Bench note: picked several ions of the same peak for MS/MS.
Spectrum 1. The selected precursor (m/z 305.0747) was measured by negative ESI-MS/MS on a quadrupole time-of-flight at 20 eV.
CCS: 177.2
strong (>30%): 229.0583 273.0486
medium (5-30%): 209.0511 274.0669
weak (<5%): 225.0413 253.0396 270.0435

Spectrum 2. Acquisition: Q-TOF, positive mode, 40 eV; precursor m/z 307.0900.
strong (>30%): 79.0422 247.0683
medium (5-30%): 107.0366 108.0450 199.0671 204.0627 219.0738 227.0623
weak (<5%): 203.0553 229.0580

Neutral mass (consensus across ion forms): 306.0820 from 305.0747 as [M-H]-; 306.0827 from 307.0900 as [M+H]+
Formula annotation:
C15H12F2N2O3
What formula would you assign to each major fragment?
from the [M-H]- precursor, 273.0486 C14H7F2N2O2-, 270.0435 C14H7FN2O3-, 253.0396 C14H6FN2O2-, 229.0583 C13H7F2N2-, 209.0511 C13H6FN2-
Resolved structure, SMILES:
COC(=O)C(NC(=O)c1ccncc1)c1cc(F)ccc1F
